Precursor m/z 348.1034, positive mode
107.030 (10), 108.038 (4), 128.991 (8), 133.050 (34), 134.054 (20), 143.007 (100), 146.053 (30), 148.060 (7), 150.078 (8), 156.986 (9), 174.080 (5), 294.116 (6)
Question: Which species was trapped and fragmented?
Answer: [M+H]+
Question: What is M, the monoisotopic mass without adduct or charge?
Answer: 347.0949
Question: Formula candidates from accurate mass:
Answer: C9H17F3N5O4P (-2.6 ppm), C16H15ClFN5O (+3.5 ppm), C9H23ClN5O3PS (+3.9 ppm), C15H16F3NO5 (-5.6 ppm), C17H10FN7O (+8.8 ppm); 87 CHNOPSFCl formulas within 10 ppm
Question: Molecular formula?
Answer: C16H15ClFN5O
Question: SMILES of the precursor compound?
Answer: Cn1ncc2c(NC3CCOC3c3ccc(Cl)c(F)c3)ncnc21
Question: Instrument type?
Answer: Bruker timsTOF Pro 2
Question: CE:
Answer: 60 eV
Question: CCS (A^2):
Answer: 179.6
